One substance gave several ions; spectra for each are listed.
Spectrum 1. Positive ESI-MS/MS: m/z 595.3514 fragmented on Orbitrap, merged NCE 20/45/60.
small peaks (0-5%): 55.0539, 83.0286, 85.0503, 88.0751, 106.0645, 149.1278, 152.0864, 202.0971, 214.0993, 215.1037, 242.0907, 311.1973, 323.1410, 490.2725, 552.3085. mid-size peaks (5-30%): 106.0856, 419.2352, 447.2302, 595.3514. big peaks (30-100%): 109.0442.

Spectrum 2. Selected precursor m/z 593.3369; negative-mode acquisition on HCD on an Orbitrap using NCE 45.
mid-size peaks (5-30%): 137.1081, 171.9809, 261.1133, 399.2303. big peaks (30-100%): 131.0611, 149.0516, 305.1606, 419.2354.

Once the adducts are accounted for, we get 594.3441 from 595.3514 as [M+H]+, 594.3442 from 593.3369 as [M-H]-.
Give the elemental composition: C31H43FN8O3. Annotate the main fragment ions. from the [M+H]+ precursor, 490.2725 C27H33FN7O+; 447.2302 C25H28FN6O+; 419.2352 C24H28FN6+; 109.0442 C7H6F+; 106.0856 C4H12NO2+. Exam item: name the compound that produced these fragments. AP-III-a4. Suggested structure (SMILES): NCCOCCOCCNC(=O)Cc1ccc(Nc2nc(NCc3ccc(F)cc3)nc(NCC3CCCCC3)n2)cc1.
